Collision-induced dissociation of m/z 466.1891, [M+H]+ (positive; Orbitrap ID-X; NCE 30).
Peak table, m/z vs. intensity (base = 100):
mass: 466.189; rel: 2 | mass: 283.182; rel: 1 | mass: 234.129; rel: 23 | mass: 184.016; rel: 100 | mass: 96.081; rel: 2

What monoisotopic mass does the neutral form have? 465.1831. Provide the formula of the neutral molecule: C23H29ClFN3O4. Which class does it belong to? Benzenoids > Benzene and substituted derivatives > Benzoic acids and derivatives. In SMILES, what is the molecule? COc1cc(N)c(Cl)cc1C(=O)NC1CCN(CCCOc2ccc(F)cc2)CC1OC. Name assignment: cisapride.
